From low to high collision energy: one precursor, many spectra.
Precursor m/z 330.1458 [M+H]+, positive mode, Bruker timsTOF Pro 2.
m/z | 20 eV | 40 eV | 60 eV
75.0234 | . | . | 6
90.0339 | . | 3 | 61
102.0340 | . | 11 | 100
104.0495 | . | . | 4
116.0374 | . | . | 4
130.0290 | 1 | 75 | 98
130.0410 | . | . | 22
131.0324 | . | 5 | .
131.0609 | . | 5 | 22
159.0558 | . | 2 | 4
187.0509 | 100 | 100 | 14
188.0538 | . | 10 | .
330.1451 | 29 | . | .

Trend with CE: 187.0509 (C10H7N2O2+) dominant early, 102.0340 (C7H4N+) dominant late.
formula	C17H19N3O4
smiles	Cc1noc(-c2ccccc2C(=O)NCC2OC(=O)CC2(C)C)n1
